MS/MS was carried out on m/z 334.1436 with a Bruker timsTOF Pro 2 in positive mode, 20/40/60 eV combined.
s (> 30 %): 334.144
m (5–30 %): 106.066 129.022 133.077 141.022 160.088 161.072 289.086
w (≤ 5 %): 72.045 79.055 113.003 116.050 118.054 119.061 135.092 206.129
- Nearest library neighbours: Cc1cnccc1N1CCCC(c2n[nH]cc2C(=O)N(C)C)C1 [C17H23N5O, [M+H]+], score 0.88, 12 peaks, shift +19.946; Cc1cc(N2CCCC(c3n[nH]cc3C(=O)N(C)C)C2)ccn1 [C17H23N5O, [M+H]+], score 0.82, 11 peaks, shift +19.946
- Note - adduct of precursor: [M+H]+
- Possible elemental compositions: C9H19F4N7S (+1.3 ppm), C16H20ClN5O (+2.1 ppm), C11H25FNO7P (+3.2 ppm), C10H22ClF2N5O3 (-4.8 ppm), C10H25Cl2N5O3 (+8.6 ppm); 53 CHNOPSFCl formulas within 10 ppm
- MolecularFormula: C16H20ClN5O
- Precursor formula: C16H21ClN5O+
- Which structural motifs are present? amide; pyridine; piperidine; pyrazole; aryl chloride
- 2D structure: CN(C)C(=O)c1c[nH]nc1C1CCCN(c2ccncc2Cl)C1
